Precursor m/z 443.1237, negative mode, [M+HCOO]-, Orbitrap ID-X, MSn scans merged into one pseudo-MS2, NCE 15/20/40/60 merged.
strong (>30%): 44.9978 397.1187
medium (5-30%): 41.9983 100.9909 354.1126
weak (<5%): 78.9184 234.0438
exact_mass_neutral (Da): 398.1258. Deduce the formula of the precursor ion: C20H20ClN6O4-. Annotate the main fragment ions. 397.1187 C19H18ClN6O2-; 354.1126 C18H17ClN5O-; 100.9909 C3H2ClN2-; 41.9983 CNO-. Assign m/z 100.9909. C3H2ClN2-. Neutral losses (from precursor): CH2O2 (formic acid from the adduct) to 397.1187. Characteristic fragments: 41.9983 = cyanate. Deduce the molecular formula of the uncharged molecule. C19H19ClN6O2. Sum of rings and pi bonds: 13. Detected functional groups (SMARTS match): amide; benzene ring; pyrazole; aryl chloride. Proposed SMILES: Cn1ncc2c1CCN(C(=O)c1ccc(Cn3cc(Cl)cn3)cc1)C2C(N)=O.
